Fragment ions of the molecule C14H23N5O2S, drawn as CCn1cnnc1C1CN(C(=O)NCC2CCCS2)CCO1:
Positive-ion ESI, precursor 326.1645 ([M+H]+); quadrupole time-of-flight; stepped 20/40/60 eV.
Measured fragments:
M/Z | 72.0454 | 84.0565 | 86.0610 | 98.0719 | 101.0425 | 110.0718 | 112.0509 | 112.0876 | 181.0728 | 183.1247 | 209.1042 | 326.1650
I(rel) | 0.03 | 0.06 | 0.13 | 0.07 | 0.70 | 0.05 | 0.04 | 0.11 | 0.26 | 0.50 | 0.41 | 1.00
CCS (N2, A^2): 172.7
